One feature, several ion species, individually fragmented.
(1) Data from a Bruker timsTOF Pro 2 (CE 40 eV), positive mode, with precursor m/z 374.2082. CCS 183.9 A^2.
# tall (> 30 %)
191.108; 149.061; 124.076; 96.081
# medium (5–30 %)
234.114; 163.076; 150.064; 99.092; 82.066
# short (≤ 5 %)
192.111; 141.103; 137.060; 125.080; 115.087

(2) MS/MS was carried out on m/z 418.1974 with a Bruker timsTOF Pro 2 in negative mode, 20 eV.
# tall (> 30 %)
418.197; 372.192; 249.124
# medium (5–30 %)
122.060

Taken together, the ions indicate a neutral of 373.2009 from 374.2082 as [M+H]+, 373.1992 from 418.1974 as [M+HCOO]-.
Formula: C20H27N3O4
Fragments: from the [M+HCOO]- precursor, 372.192 C20H26N3O4-; 249.124 C13H17N2O3-; 122.060 C7H8NO-
Smiles: CC(C)(CNC(=O)NC1CC(=O)N(C2CC2)C1)c1ccc2c(c1)OCCO2
